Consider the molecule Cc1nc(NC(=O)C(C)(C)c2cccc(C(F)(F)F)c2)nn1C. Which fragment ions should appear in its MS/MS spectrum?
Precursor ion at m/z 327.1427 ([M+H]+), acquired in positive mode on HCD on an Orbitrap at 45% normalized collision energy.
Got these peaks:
279.1418 35
239.1291 348
187.0728 999
167.0666 167
159.0415 431
141.0770 71
123.0664 173
113.0820 249
